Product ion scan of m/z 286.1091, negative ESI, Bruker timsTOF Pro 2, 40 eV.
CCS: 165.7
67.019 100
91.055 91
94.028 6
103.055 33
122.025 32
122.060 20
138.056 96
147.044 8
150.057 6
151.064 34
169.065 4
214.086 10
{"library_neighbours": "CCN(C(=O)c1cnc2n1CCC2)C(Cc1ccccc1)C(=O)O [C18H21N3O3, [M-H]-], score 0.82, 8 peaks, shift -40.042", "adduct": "[M-H]-", "neutral_mass": "287.1158", "candidate_formulas": "C13H18FNO5 (-1.8 ppm), C16H17NO4 (+2.2 ppm), C17H13N5 (-2.5 ppm), C10H18N5O3P (+5.7 ppm); 30 CHNOPSFCl formulas within 10 ppm", "formula": "C16H17NO4", "rdbe": "9", "smiles": "CCN(C(=O)c1ccoc1)C(Cc1ccccc1)C(=O)O", "name": "2-[N-ethyl-1-(furan-3-yl)formamido]-3-phenylpropanoic acid"}
